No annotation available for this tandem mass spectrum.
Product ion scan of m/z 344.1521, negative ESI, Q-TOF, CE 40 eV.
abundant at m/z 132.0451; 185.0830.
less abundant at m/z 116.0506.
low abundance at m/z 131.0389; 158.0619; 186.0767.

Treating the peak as [M-H]- leaves a neutral of 344.1521 + 1.0073 = 345.1594 Da.
Taking C20H19N5O from the 47 candidates at 10 ppm (+1.2 ppm error, RDBE 14).
Proposed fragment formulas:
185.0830 C10H9N4-, loss of C10H9NO
158.0619 C10H8NO-, loss of C10H10N4
132.0451 C8H6NO-, loss of C12H12N4
116.0506 C8H6N-, loss of C12H12N4O
Fragment-to-structure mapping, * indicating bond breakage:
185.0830 *Nc1cc(C)nc(-c2ccncc2)n1
158.0619 *CCN1C(=O)Cc2ccccc21
132.0451 *N1C(=O)Cc2ccccc21
The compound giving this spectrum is 1-(2-{[6-methyl-2-(pyridin-4-yl)pyrimidin-4-yl]amino}ethyl)-2,3-dihydro-1H-indol-2-one, C20H19N5O, SMILES c1cc(-c2nc(C)cc(NCCN3C(=O)Cc4ccccc43)n2)ccn1.
